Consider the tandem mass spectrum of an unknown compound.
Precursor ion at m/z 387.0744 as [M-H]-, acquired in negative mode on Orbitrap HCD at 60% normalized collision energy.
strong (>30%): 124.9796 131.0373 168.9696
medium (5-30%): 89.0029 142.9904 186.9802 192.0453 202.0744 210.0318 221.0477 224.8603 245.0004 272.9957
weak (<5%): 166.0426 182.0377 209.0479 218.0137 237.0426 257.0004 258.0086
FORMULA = C19H17ClN2O5
SMILES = CCNC(=O)c1noc(-c2cc(Cl)c(O)cc2O)c1-c1ccc(OC)cc1
